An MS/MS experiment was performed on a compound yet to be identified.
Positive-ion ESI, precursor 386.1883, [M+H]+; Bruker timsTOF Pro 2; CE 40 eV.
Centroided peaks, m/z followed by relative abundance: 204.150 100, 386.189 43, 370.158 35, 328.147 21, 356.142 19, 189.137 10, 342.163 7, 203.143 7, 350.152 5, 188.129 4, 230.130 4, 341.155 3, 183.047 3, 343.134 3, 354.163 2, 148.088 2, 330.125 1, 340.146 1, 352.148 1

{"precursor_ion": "C21H25FN3O3+", "formula": "C21H24FN3O3", "rdbe": "11", "groups": "amide, methoxy, benzene ring, imidazole, aryl fluoride", "smiles": "COc1ccc(F)c(C(=O)Nc2ccc3c(c2)nc(C(C)(C)C)n3C)c1OC", "name": "N-(2-tert-butyl-1-methyl-1H-1,3-benzodiazol-5-yl)-6-fluoro-2,3-dimethoxybenzamide"}
